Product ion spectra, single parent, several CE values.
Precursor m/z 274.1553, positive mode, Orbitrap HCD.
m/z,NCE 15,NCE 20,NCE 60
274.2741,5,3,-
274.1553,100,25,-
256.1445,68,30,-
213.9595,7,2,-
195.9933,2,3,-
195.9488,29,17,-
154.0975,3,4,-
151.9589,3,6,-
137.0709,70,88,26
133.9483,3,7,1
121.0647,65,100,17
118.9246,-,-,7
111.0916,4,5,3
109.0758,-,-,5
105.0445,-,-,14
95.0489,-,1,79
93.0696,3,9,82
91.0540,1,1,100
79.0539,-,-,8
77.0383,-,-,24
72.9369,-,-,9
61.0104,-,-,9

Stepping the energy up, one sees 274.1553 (C15H20N3O2+) lose its lead to 91.0540 (C7H7+).
So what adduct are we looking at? [M+H]+. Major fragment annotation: 256.1445 C15H18N3O+; 137.0709 C7H9N2O+; 121.0647 C8H9O+; 105.0445 C6H5N2+; 93.0696 C7H9+; 91.0540 C7H7+; 77.0383 C6H5+. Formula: C15H19N3O2. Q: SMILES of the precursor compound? CCc1nn(C)cc1C(=O)NCc1ccc(CO)cc1.
